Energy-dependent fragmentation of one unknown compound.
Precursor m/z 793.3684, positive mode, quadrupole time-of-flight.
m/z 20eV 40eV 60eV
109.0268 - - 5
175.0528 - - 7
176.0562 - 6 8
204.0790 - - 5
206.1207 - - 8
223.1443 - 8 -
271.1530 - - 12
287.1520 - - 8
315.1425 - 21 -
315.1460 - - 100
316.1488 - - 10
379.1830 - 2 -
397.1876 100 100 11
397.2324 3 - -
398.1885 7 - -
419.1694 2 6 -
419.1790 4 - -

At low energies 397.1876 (C21H25N4O4+) dominates the spectrum; 315.1460 (C16H19N4O3+) does so at high energies.
How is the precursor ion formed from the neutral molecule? [2M+H]+. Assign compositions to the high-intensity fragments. 397.1876 C21H25N4O4+; 315.1460 C16H19N4O3+. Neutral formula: C21H24N4O4. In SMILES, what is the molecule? Cc1ccc(C(=O)N2CCC(C)(CNC(=O)c3cc(-c4ccc(C)o4)n[nH]3)C2)o1.
